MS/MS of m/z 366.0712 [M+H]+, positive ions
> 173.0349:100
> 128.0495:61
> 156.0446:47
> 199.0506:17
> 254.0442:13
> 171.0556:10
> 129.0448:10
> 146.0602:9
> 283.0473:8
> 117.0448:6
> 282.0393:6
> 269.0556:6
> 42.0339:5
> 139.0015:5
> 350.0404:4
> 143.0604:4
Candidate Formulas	C9H17ClFN3O9 (+0.5 ppm), C19H12FN3O2S (+1.4 ppm), C11H8FN9O5 (+1.9 ppm), C12H16ClF4NO5 (-3.8 ppm), C11H11N9O4S (-4.2 ppm); 72 CHNOPSFCl formulas within 5 ppm
Formula	C19H12FN3O2S
Smiles	CC1=NN=C(c2cc3c(F)cccc3s2)c2cc3oc(=O)[nH]c3cc2C1
Name	Afizagabar
Instrument	Orbitrap ID-X
Collision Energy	NCE 60
